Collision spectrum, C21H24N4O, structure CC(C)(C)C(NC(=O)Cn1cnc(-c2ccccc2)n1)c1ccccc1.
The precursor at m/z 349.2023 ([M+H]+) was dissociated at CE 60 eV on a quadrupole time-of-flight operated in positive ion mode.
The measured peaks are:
77.0390 (8, C6H5+), 91.0547 (59, C7H7+), 103.0548 (7), 104.0507 (24, C7H6N+), 105.0705 (45), 118.0658 (45, C8H8N+), 119.0632 (11), 146.0719 (100, C8H8N3+)
CCS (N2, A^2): 196.4
